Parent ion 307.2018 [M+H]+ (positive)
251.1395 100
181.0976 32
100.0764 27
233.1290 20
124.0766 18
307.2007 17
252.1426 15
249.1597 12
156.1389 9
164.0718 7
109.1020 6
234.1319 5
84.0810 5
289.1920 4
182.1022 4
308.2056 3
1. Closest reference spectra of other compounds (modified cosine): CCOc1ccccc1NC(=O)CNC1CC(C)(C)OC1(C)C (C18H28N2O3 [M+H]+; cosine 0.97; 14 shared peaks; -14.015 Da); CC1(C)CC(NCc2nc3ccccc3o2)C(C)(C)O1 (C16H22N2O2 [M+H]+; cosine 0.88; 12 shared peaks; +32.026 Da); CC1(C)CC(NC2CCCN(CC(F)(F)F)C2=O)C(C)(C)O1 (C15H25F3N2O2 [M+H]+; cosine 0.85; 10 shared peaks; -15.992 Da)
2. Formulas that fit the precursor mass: C17H26N2O3 (+0.6 ppm), C14H27FN2O4 (-3.1 ppm), C16H31ClO3 (-5.4 ppm), C17H29ClF2 (+6.3 ppm), C15H23FN6 (-7.5 ppm); 14 CHNOPSFCl formulas within 10 ppm
3. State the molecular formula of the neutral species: C17H26N2O3
4. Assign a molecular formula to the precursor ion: C17H27N2O3+
5. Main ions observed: 251.1395 C13H19N2O3+; 233.1290 C13H17N2O2+; 181.0976 C9H13N2O2+; 124.0766 C7H10NO+; 100.0764 C5H10NO+
6. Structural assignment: COc1ccccc1NC(=O)CNC1CC(C)(C)OC1(C)C
7. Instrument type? Bruker timsTOF Pro 2
8. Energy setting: 20 eV
9. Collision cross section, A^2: 177.4
